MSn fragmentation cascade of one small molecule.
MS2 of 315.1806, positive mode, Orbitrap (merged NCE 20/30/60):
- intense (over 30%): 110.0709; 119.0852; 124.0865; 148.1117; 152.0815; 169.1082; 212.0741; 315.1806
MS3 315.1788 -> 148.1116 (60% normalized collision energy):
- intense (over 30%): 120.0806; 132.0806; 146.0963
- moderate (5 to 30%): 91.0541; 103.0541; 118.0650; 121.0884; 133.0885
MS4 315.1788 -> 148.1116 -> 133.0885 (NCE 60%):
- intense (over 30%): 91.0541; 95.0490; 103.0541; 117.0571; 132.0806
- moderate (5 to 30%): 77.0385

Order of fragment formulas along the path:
C17H23N4O2+ -(C7H9N3O2)-> C10H14N+ -(CH3)-> C9H11N+
adduct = [M+H]+
formula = C17H22N4O2
smiles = Cc1nc(C2COCC2NC(=O)Cc2ccc(C)c(C)c2)n[nH]1
